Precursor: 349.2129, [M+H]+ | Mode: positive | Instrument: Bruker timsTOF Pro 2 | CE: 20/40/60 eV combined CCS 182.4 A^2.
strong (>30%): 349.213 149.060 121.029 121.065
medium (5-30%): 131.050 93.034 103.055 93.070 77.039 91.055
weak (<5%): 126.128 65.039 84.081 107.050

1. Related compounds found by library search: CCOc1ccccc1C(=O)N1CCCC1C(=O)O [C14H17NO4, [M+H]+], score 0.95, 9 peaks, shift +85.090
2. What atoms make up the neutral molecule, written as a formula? C19H28N2O4
3. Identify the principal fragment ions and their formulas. 149.060 C9H9O2+, 131.050 C9H7O+, 121.065 C8H9O+, 121.029 C7H5O2+, 103.055 C8H7+, 93.070 C7H9+, 93.034 C6H5O+, 77.039 C6H5+
4. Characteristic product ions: 77.039 = phenyl
5. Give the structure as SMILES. CCOc1ccccc1C(=O)OCC(=O)NC1CCN(C(C)C)CC1
